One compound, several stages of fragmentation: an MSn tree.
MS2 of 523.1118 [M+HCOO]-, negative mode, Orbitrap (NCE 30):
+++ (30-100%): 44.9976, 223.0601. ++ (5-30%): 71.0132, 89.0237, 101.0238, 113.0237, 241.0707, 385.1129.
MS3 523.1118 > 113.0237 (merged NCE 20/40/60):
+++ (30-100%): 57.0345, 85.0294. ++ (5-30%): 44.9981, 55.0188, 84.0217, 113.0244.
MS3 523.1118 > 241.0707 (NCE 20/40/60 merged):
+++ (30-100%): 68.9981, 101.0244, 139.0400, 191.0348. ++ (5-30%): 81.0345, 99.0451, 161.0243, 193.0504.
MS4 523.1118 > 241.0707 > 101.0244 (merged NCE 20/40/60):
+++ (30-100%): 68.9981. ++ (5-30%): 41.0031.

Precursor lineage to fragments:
C20H27O14S- -(C15H22O11S)-> C5H5O3-
C20H27O14S- -(C9H14O8S)-> C11H13O6- -(C7H8O3)-> C4H5O3-
- What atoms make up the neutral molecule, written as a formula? C19H26O12S
- Classification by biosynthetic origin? Terpenoids > Monoterpenoids
- SMILES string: COC(=O)C1=COC(OC2OC(CO)C(O)C(O)C2O)C2C(COC(=O)SC)=CC(O)C12
- Identified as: Paederosidic acid methyl ester
